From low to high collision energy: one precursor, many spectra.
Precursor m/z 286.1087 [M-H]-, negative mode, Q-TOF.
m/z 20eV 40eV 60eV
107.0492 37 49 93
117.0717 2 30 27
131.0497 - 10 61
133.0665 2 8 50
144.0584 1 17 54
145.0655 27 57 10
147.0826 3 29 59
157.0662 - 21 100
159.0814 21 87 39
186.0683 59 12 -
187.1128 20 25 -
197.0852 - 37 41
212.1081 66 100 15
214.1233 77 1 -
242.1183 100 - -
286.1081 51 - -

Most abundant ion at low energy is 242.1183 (C15H16NO2-); at high energy it is 157.0662 (C11H9O-).
Q: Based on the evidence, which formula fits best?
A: C16H17NO4
Q: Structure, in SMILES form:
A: Cc1c(C(=O)N(CC(=O)O)C2CC2)oc2c(C)cccc12
Q: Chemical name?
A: 2-[N-cyclopropyl-1-(3,7-dimethyl-1-benzofuran-2-yl)formamido]acetic acid
